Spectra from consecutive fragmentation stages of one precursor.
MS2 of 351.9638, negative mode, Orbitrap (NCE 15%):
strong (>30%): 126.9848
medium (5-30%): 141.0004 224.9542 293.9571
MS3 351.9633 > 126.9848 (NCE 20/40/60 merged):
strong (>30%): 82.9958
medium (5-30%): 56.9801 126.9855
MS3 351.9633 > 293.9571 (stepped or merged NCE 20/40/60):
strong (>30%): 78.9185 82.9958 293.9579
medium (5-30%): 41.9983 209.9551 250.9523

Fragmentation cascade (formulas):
C14H11BrNO3S- -(C2H2O2)-> C12H9BrNOS-
Question: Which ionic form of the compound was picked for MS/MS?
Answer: [M-H]-
Question: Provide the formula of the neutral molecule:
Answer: C14H12BrNO3S
Question: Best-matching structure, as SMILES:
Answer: c1(Br)ccc(CNC(=O)COC(=O)c2ccsc2)cc1
